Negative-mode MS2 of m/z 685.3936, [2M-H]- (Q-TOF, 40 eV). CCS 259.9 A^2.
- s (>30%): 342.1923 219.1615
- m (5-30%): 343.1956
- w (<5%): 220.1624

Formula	C18H25N5O2
Precursor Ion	C36H49N10O4-
Fragments	342.1923 C18H24N5O2-, 219.1615 C12H19N4-
Groups	amide; pyrrolidine
Smiles	Cc1cc(CC(=O)N2CC(c3nc(C(C)C)n[nH]3)C(C3CC3)C2)no1
